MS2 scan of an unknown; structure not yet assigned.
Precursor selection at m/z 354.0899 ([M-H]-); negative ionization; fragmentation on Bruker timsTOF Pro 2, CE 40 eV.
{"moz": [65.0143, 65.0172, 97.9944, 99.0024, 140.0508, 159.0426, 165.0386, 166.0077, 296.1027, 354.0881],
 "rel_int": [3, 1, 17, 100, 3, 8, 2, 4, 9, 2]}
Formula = C16H16F3N3OS
Smiles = O=C(CN(Cc1ccc(C(F)(F)F)cc1)C1CC1)Nc1nccs1
